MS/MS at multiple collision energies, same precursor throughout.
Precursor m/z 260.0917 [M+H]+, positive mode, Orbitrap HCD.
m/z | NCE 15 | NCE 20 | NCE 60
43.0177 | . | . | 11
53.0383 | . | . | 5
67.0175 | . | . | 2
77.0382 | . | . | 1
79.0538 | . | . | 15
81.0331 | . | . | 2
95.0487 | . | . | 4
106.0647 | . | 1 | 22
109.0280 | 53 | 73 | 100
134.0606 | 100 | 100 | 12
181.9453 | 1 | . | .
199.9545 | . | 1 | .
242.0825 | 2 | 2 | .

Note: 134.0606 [C8H8NO+] is the top peak at low CE, replaced by 109.0280 [C6H5O2+] once the energy is high.
Question: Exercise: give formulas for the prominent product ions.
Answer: 134.0606 C8H8NO+, 109.0280 C6H5O2+, 106.0647 C7H8N+, 79.0538 C6H7+
Question: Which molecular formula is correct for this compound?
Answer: C14H13NO4
Question: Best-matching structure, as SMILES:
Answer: c1coc(C)c1C(=O)Nc1c(C)cccc1C(=O)O
